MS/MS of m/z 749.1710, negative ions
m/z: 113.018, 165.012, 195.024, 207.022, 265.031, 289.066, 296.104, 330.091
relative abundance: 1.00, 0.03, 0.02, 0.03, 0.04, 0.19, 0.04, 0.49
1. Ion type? [2M-H]-
2. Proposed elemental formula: C17H17N3O5S
3. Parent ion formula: C34H33N6O10S2-
4. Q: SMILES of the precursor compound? COc1ccccc1N1CC(C(=O)NCc2nc(C(=O)O)cs2)CC1=O
5. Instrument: Bruker timsTOF Pro 2
6. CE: 60 eV
7. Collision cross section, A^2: 259.9
